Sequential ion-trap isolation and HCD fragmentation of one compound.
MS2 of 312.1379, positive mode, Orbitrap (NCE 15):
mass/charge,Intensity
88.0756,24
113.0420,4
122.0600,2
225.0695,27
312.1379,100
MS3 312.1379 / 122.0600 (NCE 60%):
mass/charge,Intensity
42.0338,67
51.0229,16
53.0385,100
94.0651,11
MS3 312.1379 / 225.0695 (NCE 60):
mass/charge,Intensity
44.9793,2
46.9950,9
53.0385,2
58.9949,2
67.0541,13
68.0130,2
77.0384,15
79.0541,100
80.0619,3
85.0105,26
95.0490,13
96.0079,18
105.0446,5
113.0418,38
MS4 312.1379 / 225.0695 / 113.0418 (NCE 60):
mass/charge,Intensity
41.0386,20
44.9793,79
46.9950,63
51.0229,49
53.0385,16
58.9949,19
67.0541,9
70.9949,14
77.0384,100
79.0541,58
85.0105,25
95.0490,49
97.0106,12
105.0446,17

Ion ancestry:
C14H22N3O3S+, minus C7H14N2O2S gives C7H8NO+
C14H22N3O3S+, minus C4H9NO gives C10H13N2O2S+, minus C4H4N2O2 gives C6H9S+
Adduct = [M+H]+
Formula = C14H21N3O3S
Smiles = C1CSCCC1(CNC(=O)c1ccno1)N1CCOCC1
